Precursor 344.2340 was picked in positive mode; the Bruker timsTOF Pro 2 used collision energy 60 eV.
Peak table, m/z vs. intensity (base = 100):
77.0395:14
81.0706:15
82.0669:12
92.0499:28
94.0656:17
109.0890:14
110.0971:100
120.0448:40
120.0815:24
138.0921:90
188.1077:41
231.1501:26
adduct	[M+H]+
candidate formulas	C15H32F3N3S (-0.5 ppm), C20H29N3O2 (+2.2 ppm), C15H27F2N7 (-8.4 ppm), C25H29N (-9.5 ppm), C16H25N9 (+10.0 ppm); 21 CHNOPSFCl formulas within 10 ppm
formula	C20H29N3O2
fragments	231.1501 C14H19N2O+; 188.1077 C12H14NO+; 138.0921 C8H12NO+; 120.0815 C8H10N+; 120.0448 C7H6NO+; 110.0971 C7H12N+; 94.0656 C6H8N+; 92.0499 C6H6N+
rdbe	8
smiles	CC(C(=O)NC1CCCC1)N1CCC(C(=O)Nc2ccccc2)CC1
name	1-[1-(cyclopentylcarbamoyl)ethyl]-N-phenylpiperidine-4-carboxamide
